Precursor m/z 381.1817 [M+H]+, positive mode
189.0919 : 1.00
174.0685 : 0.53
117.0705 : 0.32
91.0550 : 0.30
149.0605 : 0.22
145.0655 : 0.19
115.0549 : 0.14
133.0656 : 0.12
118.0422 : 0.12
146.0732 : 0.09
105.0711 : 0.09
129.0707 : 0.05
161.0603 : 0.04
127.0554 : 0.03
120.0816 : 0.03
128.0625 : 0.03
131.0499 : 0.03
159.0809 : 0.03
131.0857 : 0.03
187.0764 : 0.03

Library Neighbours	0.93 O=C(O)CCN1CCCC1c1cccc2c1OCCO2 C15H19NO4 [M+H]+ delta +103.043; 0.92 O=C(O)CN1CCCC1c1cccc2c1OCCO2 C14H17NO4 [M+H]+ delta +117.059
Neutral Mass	380.1736
Candidate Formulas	C19H31ClF2OS (-2.1 ppm), C22H24N2O4 (+2.1 ppm), C17H22F2N6O2 (-7.4 ppm), C12H28N8O2S2 (-8.5 ppm); 84 CHNOPSFCl formulas within 10 ppm
Formula	C22H24N2O4
Fragments	189.0919 C12H13O2+, 174.0685 C11H10O2+, 149.0605 C9H9O2+, 117.0705 C9H9+, 91.0550 C7H7+
Diagnostic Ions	91.0550 = benzyl/tropylium
Smiles	O=C(Cc1ccccc1)NCC(=O)N1CCCC1c1cccc2c1OCCO2
Instrument	Bruker timsTOF Pro 2
Collision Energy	60 eV
Ccs	183.2
